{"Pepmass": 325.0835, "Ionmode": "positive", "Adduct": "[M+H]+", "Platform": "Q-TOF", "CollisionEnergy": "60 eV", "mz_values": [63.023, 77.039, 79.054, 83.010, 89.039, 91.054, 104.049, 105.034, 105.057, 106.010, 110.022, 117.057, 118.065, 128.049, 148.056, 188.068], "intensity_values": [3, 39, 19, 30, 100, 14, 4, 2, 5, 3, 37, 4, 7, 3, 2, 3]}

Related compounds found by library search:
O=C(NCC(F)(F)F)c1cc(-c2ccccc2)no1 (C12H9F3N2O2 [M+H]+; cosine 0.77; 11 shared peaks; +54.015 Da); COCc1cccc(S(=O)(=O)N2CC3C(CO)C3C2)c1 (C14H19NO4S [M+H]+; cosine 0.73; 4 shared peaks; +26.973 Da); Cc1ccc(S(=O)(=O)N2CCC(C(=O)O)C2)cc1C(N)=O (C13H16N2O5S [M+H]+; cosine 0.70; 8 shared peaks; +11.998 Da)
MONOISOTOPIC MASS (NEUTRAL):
324.0755
Composition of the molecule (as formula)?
C12H15F3N2O3S
Identify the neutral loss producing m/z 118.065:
C4H8F3NO3S
Candidate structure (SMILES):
CCNS(=O)(=O)c1ccc(CC(=O)NCC(F)(F)F)cc1
